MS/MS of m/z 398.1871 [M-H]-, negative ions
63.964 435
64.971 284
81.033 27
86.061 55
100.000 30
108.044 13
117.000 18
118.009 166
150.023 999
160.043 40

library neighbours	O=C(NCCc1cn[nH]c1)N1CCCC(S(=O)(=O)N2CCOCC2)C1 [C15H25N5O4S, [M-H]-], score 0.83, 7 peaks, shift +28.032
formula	C17H29N5O4S
fragments	160.043 C6H10NO2S-; 150.023 C4H8NO3S-; 86.061 C4H8NO-; 64.971 HO2S-; 63.964 O2S-
rdbe	6
smiles	CC(C)Cn1cc(NC(=O)N2CCCC(S(=O)(=O)N3CCOCC3)C2)cn1
instrument	Bruker timsTOF Pro 2
collision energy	60 eV
ccs	197.4
